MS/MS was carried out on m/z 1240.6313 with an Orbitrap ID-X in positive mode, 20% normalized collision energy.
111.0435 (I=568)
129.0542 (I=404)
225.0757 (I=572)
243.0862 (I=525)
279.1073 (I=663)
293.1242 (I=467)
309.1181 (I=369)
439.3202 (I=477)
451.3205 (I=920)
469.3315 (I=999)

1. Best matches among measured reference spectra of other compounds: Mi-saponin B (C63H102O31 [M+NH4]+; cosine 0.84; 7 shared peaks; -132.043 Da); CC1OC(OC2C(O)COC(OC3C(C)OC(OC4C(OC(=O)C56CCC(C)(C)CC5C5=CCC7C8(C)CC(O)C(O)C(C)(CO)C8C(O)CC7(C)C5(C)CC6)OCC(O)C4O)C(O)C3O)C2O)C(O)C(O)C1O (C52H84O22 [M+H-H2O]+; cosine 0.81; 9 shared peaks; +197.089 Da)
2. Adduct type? [M+NH4]+
3. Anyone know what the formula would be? C58H94O27
4. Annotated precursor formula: C58H98NO27+
5. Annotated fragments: 309.1181 C12H21O9+, 293.1242 C12H21O8+, 279.1073 C11H19O8+, 243.0862 C11H15O6+, 129.0542 C6H9O3+, 111.0435 C6H7O2+
6. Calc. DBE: 12
7. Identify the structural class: Terpene glycosides
8. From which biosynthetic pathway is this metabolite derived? Terpenoids; Triterpenoids
9. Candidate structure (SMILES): CC1OC(OC2C(O)COC(OC3C(C)OC(OC4C(OC(=O)C56CCC(C)(C)CC5C5=CCC7C8(C)CC(O)C(OC9OC(CO)C(O)C(O)C9O)C(C)(CO)C8C(O)CC7(C)C5(C)CC6)OCC(O)C4O)C(O)C3O)C2O)C(O)C(O)C1O
10. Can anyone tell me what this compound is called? Mi-saponin A
11. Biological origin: Madhuca longifolia, Mimusops elengi and others
